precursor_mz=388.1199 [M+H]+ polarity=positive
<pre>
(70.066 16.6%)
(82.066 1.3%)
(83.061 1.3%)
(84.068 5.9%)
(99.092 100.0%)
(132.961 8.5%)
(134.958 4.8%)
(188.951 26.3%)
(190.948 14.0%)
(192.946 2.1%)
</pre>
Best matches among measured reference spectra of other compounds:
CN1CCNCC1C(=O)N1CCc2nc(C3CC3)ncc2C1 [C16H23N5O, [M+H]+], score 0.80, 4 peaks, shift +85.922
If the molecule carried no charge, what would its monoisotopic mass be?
387.1116
Neutral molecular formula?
C17H23Cl2N3O3
Proposed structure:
CCC(C)NC(=O)CN1CCN(C(=O)c2c(O)cc(Cl)cc2Cl)CC1
Instrument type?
Bruker timsTOF Pro 2
CE:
60 eV
CCS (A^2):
198.9
